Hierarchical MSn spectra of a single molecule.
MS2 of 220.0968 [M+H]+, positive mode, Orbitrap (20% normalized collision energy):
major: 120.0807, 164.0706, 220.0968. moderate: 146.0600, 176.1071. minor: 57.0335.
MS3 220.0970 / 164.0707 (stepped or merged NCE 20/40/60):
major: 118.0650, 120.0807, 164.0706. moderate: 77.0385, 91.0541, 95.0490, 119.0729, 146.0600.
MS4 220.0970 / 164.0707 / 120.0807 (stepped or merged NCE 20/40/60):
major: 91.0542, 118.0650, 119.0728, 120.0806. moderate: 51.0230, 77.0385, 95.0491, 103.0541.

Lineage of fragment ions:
C12H14NO3+, minus C3H4O gives C9H10NO2+, minus CO2 gives C8H10N+
Q: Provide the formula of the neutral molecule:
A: C12H13NO3
Q: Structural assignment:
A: CCC(=O)N1CCc2cc(C(=O)O)ccc21
